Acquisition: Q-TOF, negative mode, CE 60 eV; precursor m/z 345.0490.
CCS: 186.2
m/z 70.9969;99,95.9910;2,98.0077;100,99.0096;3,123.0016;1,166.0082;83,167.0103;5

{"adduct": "[M-H]-", "neutral_mass": "346.0558", "formula": "C15H14N4O2S2", "rdbe": "11", "smiles": "COc1cccc(Cc2nnc(NC(=O)c3scnc3C)s2)c1"}
